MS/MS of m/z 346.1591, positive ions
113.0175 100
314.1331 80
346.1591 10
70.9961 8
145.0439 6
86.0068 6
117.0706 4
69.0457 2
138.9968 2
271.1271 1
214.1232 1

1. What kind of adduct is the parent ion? [M+H]+
2. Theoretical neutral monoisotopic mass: 345.1511
3. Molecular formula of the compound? C18H23N3O2S
4. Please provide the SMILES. COCc1csc(NC(=O)NCC2CCc3ccccc3CC2)n1
5. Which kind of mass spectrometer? Bruker timsTOF Pro 2
6. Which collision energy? 20/40/60 eV combined
7. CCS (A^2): 184.4
